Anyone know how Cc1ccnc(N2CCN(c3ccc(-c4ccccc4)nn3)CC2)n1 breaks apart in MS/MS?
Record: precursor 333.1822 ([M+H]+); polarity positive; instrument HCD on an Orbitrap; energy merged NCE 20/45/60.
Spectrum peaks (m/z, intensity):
111.0552/0.021,136.0868/0.243 [C7H10N3+],155.0603/0.033 [C10H7N2+],162.1026/0.089 [C9H12N3+],171.0918/0.035,198.1025/0.647 [C12H12N3+],224.1185/0.047 [C14H14N3+],333.1820/1.000 [C19H21N6+]
